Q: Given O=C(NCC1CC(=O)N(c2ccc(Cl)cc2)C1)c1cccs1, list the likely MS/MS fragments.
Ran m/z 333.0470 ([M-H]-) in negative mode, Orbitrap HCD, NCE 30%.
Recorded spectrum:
41.9980:67[CNO-] 82.0292:13[C4H4NO-] 82.9955:100[C4H3S-] 249.0427:7[C12H10ClN2O2-] 333.0437:10
